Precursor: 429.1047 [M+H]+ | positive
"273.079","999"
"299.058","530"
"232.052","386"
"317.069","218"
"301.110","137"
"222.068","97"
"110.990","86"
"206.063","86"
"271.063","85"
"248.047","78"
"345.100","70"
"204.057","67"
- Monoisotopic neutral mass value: 428.0961
- Formula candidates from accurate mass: C15H20F4N4O2S2 (+2.4 ppm), C22H21ClN2O3S (+3.0 ppm), C11H19F2N8O4PS (+4.3 ppm); 143 CHNOPSFCl formulas within 5 ppm
- What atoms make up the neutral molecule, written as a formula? C22H21ClN2O3S
- Assign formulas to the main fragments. 317.069 C16H14ClN2O3+, 301.110 C17H18ClN2O+, 299.058 C16H12ClN2O2+, 273.079 C15H14ClN2O+, 271.063 C15H12ClN2O+, 232.052 C13H11ClNO+, 222.068 C12H13ClNO+, 206.063 C11H12NOS+
- Sum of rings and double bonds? 13
- Which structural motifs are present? ester, ketone, aniline nitrogen, benzene ring, thiophene, aryl chloride
- Identify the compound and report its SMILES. CCOC(=O)C1=C(N)N(c2ccc(Cl)cc2)C2=C(C(=O)CCC2)C1c1cccs1
- MS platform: Orbitrap ID-X
- Energy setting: NCE 45
